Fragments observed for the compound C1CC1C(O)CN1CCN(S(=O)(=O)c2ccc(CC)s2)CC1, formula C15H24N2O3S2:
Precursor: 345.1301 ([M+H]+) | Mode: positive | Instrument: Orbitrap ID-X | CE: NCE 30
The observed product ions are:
58.0650 / 2 (C3H8N+), 82.0649 / 11 (C5H8N+), 94.0650 / 2 (C6H8N+), 95.0727 / 14 (C6H9N+), 96.0806 / 14 (C6H10N+), 107.0727 / 30 (C7H9N+), 108.0806 / 4 (C7H10N+), 109.0885 / 4 (C7H11N+), 110.0962 / 9 (C7H12N+), 124.0993 / 3 (C7H12N2+), 151.1228 / 28 (C9H15N2+), 152.1306 / 9 (C9H16N2+), 273.0727 / 6 (C11H17N2O2S2+), 327.1192 / 100 (C15H23N2O2S2+), 345.1295 / 5 (C15H25N2O3S2+)
